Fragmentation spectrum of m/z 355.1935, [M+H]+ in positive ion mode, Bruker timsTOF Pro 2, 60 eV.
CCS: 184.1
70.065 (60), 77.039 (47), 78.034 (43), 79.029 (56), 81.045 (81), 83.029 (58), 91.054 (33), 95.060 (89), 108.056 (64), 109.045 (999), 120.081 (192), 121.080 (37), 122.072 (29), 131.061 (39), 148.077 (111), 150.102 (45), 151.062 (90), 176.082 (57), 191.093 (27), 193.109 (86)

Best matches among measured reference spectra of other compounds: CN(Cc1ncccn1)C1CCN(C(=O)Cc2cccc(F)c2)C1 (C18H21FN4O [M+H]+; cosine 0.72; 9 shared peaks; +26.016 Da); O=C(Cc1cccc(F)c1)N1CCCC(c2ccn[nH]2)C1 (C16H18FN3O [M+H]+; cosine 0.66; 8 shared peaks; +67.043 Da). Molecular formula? C20H23FN4O. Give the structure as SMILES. C1CC(NC(=O)c2ccc(N3CCCC3)nn2)CC1c1ccc(F)cc1.
